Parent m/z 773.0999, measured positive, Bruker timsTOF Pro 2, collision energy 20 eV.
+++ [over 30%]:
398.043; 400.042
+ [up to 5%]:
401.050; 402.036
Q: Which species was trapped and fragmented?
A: [2M+Na]+
Q: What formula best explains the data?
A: C15H18ClNO6S
